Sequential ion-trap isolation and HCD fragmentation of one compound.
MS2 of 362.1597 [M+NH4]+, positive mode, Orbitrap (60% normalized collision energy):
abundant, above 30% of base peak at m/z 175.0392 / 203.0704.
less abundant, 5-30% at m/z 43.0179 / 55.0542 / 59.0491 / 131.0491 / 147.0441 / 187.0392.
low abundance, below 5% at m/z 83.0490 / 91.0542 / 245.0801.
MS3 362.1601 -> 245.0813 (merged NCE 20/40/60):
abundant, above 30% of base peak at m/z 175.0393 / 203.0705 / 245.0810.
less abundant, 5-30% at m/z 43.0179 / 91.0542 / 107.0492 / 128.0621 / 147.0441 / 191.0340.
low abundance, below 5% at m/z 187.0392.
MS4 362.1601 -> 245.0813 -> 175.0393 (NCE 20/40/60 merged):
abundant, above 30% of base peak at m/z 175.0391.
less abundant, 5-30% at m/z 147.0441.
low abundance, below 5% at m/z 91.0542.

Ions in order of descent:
C19H24NO6+ -(C5H11NO2)-> C14H13O4+ -(C4H6O)-> C10H7O3+
formula	C19H20O6
np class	Shikimates and Phenylpropanoids / Coumarins / Pyranocoumarins
smiles	CC=C(C)C(=O)OC1c2c(ccc3ccc(=O)oc23)OC(C)(C)C1O
name	Qianhucoumarin A
